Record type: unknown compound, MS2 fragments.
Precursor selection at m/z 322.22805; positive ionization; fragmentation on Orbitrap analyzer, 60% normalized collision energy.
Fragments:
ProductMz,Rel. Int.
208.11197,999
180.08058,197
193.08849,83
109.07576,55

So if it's [M+H]+, the molecule itself is 322.22805 - 1.0073 = 321.2208 Da.
5 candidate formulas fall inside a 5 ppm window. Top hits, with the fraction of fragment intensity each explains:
C21H27N3 +0.9 ppm, 100%
C11H25F2N9 +2.1 ppm, 94%
C18H28FN3O -2.7 ppm, 4%
Of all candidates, C21H27N3 explains the product ions best (+0.9 ppm, RDBE 10).
Explaining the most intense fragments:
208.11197 C15H14N+, loss of C6H14N2
193.08849 C14H11N+, loss of C7H17N2
180.08058 C13H10N+, loss of C8H18N2
The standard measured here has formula C21H27N3 and structure c1ccc2c(c1)c1cc(CNCC3CCNCC3)ccc1n2CC.
